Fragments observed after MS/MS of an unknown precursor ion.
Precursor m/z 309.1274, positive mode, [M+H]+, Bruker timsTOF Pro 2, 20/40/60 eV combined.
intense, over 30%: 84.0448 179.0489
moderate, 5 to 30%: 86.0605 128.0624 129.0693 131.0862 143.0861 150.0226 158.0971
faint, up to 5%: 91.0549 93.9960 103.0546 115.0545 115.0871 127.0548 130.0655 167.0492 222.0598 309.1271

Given [M+H]+, one obtains M = 309.1274 - 1.0073 = 308.1201 Da.
Elemental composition C15H20N2O3S (+2.1 ppm, RDBE 7), picked from 41 formulas within 10 ppm.
Reading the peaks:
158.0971 C11H12N+, loss of C4H9NO3S
150.0226 C4H8NO3S+, loss of C11H13N
143.0861 C11H11+, loss of C4H10N2O3S
131.0862 C10H11+, loss of C5H10N2O3S
129.0693 C10H9+, loss of C5H12N2O3S
128.0624 C10H8+, loss of C5H13N2O3S
93.9960 CH4NO2S+, loss of C14H17NO
86.0605 C4H8NO+, loss of C11H13NO2S
84.0448 C4H6NO+, loss of C11H15NO2S
All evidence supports C15H20N2O3S with the connectivity O=S(=O)(N1CC=C(c2ccccc2)CC1)N1CCOCC1.
